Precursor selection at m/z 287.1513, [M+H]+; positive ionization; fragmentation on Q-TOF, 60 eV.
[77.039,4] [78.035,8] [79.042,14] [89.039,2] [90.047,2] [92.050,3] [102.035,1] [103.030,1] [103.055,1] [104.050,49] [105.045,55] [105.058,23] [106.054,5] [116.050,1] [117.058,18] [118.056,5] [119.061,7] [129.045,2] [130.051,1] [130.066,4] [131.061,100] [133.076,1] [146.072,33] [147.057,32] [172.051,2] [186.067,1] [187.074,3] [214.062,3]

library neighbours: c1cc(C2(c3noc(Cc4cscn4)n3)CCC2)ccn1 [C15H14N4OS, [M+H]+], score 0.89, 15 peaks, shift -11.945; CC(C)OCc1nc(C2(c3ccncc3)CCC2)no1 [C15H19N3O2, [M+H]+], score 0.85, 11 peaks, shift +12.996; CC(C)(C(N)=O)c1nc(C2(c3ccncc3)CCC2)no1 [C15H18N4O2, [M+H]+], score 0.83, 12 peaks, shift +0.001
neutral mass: 286.1430
candidate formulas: C8H18N10S (+1.3 ppm), C15H18N4O2 (+3.7 ppm), C11H23FO7 (+4.3 ppm), C7H23ClN8S (-5.1 ppm), C12H19F5N2 (-9.8 ppm); 23 CHNOPSFCl formulas within 10 ppm
formula: C15H18N4O2
smiles: CCNC(=O)Cc1nc(C2(c3ccncc3)CCC2)no1
